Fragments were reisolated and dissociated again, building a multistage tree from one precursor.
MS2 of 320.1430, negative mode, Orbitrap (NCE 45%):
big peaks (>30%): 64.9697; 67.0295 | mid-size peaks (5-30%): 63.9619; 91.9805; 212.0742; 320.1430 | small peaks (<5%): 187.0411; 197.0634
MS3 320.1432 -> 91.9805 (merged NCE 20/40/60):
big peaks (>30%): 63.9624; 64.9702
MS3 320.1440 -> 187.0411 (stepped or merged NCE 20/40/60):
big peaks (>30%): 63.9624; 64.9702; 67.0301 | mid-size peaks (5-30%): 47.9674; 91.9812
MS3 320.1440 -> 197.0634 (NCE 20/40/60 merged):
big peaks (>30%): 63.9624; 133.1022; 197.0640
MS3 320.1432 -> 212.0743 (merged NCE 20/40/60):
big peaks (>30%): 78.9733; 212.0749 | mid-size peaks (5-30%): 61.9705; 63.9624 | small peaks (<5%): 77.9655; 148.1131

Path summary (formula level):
C16H22N3O2S- -(C15H20N2)-> CH2NO2S-
C16H22N3O2S- -(C10H13)-> C6H9N3O2S-
C16H22N3O2S- -(C6H9N3)-> C10H13O2S-
C16H22N3O2S- -(C6H8N2)-> C10H14NO2S-
Adduct	[M-H]-
Formula	C16H23N3O2S
Smiles	Cc1cc(C)c(C)c(S(=O)(=O)NCCCn2ccnc2)c1C
